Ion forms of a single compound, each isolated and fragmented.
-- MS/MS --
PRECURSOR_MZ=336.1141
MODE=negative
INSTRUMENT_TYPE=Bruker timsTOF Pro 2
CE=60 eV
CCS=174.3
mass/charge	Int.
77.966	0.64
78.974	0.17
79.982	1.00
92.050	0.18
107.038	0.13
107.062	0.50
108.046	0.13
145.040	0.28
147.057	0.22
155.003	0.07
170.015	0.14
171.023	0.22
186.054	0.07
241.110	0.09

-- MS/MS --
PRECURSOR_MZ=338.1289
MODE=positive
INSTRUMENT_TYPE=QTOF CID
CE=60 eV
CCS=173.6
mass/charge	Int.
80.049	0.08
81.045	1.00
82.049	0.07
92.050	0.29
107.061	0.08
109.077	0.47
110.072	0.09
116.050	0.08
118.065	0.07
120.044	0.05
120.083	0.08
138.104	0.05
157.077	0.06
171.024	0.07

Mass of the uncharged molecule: 337.1214 from 336.1141 as [M-H]-, 337.1216 from 338.1289 as [M+H]+.
{"formula": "C14H19N5O3S", "fragments": "from the [M-H]- precursor, 171.023 C6H7N2O2S-; 147.057 C8H7N2O-; 107.062 C6H7N2-; 79.982 H2NO2S-; 77.966 NO2S-", "smiles": "CCn1cc(CN(C)C(=O)c2cc(S(N)(=O)=O)cnc2C)cn1"}
